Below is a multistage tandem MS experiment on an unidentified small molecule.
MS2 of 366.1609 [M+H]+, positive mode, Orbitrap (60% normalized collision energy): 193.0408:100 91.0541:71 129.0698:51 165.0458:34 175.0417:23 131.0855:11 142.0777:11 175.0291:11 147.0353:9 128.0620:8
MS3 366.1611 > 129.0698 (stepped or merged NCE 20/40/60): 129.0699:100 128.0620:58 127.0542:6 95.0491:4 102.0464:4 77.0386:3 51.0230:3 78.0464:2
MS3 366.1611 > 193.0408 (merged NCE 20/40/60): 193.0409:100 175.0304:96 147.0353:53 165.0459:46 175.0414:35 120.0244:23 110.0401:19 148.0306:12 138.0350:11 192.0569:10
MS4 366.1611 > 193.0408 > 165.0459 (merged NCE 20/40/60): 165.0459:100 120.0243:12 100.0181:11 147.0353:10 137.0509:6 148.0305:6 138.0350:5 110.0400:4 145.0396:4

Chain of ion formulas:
C21H21FN3O2+ -(C11H12FN3O2)-> C10H9+
formula: C21H20FN3O2
smiles: C(=O)(NCC1(c2ccccc2)CCOCC1)c1cc(F)cc2nccnc12
